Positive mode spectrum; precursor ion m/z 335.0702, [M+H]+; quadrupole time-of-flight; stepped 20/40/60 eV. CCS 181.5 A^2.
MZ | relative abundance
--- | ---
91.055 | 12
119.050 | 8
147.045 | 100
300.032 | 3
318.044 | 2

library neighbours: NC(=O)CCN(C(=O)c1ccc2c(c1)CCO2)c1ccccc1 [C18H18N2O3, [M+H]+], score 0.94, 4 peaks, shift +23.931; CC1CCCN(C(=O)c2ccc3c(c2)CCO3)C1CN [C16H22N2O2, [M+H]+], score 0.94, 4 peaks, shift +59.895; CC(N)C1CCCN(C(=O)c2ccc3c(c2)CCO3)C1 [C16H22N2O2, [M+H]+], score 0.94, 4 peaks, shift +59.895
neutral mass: 334.0623
candidate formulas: C15H14N2O5S (+1.7 ppm), C12H21ClF2O2S2 (-3.1 ppm), C18H19ClS2 (+3.8 ppm), C13H11FN6O2S (-5.7 ppm), C15H21Cl2O2P (-8.1 ppm); 103 CHNOPSFCl formulas within 10 ppm
formula: C15H14N2O5S
fragments: 147.045 C9H7O2+, 119.050 C8H7O+, 91.055 C7H7+
smiles: NS(=O)(=O)c1ccc(O)c(NC(=O)c2ccc3c(c2)CCO3)c1
